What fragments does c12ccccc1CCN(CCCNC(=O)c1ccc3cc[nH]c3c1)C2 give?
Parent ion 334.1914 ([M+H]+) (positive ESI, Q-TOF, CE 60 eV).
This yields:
89.039 94 C7H5+
116.050 951 C8H6N+
118.065 27 C8H8N+
144.045 999 C9H6NO+
146.097 21 C10H12N+
